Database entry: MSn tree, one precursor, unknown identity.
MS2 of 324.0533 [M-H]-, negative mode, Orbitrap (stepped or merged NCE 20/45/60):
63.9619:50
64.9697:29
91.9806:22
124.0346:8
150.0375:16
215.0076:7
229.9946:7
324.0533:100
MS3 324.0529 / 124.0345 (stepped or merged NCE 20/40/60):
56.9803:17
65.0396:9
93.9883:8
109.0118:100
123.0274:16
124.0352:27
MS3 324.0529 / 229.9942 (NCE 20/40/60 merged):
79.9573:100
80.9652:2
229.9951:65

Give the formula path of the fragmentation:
C15H15FNO2S2-, minus C8H7FNO2S gives C7H8S-
Formula: C15H16FNO2S2
Smiles: O=S(=O)(Cc1ccc(F)cc1)NCC1(c2cccs2)CC1
